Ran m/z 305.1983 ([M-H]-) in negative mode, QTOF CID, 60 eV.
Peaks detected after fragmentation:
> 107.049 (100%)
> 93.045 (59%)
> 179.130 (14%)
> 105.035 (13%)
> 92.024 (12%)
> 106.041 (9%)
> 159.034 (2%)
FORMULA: C16H26N4O2
SMILES: CC(OCC1CC1)C(=O)N1CCN(CC)C(c2ncc[nH]2)C1
NAME: 2-(cyclopropylmethoxy)-1-[4-ethyl-3-(1H-imidazol-2-yl)piperazin-1-yl]propan-1-one
